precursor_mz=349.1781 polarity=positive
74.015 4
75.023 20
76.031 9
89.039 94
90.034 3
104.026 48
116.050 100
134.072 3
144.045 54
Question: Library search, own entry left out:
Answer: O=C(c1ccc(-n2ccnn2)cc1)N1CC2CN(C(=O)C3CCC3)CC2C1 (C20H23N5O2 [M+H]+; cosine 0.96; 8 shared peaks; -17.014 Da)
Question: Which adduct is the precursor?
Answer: [M+H]+
Question: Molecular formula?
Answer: C19H20N6O
Question: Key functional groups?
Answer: amide; benzene ring; pyridine; pyrrolidine
Question: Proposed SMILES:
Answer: CN(C(=O)c1ccc(-n2ccnn2)cc1)c1cccnc1N1CCCC1
Question: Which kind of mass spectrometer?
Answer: Bruker timsTOF Pro 2
Question: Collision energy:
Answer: 60 eV
Question: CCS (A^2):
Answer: 188.5
